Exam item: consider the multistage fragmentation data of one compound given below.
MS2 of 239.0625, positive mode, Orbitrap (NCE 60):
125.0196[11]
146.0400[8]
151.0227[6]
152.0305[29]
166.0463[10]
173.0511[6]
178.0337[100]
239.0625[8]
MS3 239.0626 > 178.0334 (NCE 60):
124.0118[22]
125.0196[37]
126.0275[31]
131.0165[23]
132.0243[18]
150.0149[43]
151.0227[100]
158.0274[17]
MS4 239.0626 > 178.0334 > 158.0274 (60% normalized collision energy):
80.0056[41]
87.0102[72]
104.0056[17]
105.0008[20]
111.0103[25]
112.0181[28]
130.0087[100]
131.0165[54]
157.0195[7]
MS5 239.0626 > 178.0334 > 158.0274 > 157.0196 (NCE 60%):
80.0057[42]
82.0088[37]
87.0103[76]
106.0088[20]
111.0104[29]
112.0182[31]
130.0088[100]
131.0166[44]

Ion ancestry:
C11H9F2N2O2+ -(C2H5O2)-> C9H4F2N2+ -(FH)-> C9H3FN2+ -(H)-> C9H2FN2+
1. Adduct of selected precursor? [M+H]+
2. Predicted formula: C11H8F2N2O2
3. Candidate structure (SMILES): Cc1cc(C(=O)O)nn1-c1ccc(F)cc1F
